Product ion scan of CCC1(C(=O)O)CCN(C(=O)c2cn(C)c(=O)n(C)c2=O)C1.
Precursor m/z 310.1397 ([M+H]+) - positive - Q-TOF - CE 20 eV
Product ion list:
(98.097, 12.4) C6H12N+|(126.092, 6.4) C7H12NO+|(167.046, 100.0) C7H7N2O3+|(185.056, 2.5)|(264.135, 47.6) C13H18N3O3+|(310.140, 54.7) C14H20N3O5+
CCS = 169.5
